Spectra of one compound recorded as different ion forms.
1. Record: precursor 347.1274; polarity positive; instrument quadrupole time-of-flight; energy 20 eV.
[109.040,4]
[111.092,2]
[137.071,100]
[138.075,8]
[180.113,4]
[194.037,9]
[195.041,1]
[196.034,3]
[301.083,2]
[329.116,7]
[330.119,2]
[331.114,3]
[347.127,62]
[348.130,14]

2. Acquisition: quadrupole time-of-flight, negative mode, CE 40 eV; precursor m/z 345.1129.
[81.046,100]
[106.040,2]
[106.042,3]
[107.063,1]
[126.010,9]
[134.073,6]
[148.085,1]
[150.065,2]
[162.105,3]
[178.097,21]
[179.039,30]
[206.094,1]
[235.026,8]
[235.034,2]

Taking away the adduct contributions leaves 346.1201 from 347.1274 as [M+H]+, 346.1202 from 345.1129 as [M-H]-.
1. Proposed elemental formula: C17H19ClN4O2
2. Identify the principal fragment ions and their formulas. from the [M+H]+ precursor, 329.116 C17H18ClN4O+, 194.037 C10H9ClNO+, 180.113 C9H14N3O+, 137.071 C7H9N2O+, 109.040 C5H5N2O+
3. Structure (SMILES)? CCn1nc(C)cc1C(=O)NC1CCN(c2cccc(Cl)c2)C1=O
